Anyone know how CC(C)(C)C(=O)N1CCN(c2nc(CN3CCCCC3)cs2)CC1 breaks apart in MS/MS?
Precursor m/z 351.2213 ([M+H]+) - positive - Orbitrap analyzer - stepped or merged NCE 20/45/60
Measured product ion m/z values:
57.070;38
126.025;3
128.107;2
139.032;7
148.087;7
149.095;3
154.123;15
182.075;6
266.132;89
351.221;100
